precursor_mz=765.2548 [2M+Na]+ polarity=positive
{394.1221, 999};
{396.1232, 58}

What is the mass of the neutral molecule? 371.1315. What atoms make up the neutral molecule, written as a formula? C16H22FN3O4S. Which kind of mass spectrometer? Bruker timsTOF Pro 2. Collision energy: 40 eV. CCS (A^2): 269.2.
